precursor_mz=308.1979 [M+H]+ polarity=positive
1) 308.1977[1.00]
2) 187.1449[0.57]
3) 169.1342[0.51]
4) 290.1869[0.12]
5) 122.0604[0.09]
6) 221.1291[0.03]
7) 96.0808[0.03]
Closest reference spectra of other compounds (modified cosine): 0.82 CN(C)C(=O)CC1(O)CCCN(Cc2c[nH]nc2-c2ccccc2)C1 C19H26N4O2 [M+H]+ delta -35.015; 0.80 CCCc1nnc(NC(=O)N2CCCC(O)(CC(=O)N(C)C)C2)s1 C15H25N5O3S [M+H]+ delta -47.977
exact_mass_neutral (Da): 307.1896
Formula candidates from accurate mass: C15H30ClNO3 (-2.6 ppm), C16H25N3O3 (+3.4 ppm), C14H22FN7 (-4.7 ppm), C16H25F4N (-5.5 ppm), C13H29N3O3S (-7.6 ppm); 15 CHNOPSFCl formulas within 10 ppm
Determine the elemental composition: C16H25N3O3
Annotate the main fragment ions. 290.1869 C16H24N3O2+; 221.1291 C12H17N2O2+; 187.1449 C9H19N2O2+; 169.1342 C9H17N2O+; 122.0604 C7H8NO+; 96.0808 C6H10N+
What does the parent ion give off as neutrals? H2O (water) to 290.1869
Deduced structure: Cc1ccc(O)c(CN2CCCC(O)(CC(=O)N(C)C)C2)n1
What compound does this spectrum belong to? 2-{3-hydroxy-1-[(3-hydroxy-6-methylpyridin-2-yl)methyl]piperidin-3-yl}-N,N-dimethylacetamide
Instrument: Bruker timsTOF Pro 2
CE: 20 eV
Collision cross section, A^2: 173.7
